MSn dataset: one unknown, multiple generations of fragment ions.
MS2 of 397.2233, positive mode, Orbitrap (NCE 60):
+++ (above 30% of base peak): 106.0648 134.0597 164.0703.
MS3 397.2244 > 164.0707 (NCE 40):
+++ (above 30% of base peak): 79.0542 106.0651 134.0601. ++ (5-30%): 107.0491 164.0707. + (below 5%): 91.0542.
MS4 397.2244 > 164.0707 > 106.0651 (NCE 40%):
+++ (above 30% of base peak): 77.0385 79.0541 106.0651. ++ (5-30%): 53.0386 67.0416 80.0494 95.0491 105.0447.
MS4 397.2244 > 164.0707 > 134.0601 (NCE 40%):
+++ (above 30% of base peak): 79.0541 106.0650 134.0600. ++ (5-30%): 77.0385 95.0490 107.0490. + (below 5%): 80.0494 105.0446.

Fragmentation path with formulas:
C22H29N4O3+ -(C13H19N3O)-> C9H10NO2+ -(C2H2O2)-> C7H8N+
C22H29N4O3+ -(C13H19N3O)-> C9H10NO2+ -(CH2O)-> C8H8NO+
Question: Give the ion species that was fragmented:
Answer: [M+H]+
Question: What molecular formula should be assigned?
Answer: C22H28N4O3
Question: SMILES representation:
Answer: Cc1ccc(NC(=O)NCC(c2ccc3c(c2)OCO3)N2CCN(C)CC2)cc1
